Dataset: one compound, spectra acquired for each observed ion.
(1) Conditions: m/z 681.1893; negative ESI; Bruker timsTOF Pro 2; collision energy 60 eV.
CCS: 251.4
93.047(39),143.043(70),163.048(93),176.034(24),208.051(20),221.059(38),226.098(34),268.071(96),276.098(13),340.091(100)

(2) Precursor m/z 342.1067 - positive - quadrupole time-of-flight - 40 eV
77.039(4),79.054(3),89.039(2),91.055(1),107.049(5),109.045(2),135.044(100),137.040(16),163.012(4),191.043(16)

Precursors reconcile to 341.0983 from 681.1893 as [2M-H]-; 341.0994 from 342.1067 as [M+H]+.
1. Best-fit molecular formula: C15H14F3N3O3
2. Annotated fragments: from the [M+H]+ precursor, 191.043 C7H6F3N2O+, 163.012 C5H2F3N2O+, 135.044 C8H7O2+, 107.049 C7H7O+, 77.039 C6H5+
3. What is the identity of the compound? 3-({[1-ethyl-5-(trifluoromethyl)-1H-pyrazol-4-yl]formamido}methyl)benzoic acid
4. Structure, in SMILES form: CCn1ncc(C(=O)NCc2cccc(C(=O)O)c2)c1C(F)(F)F
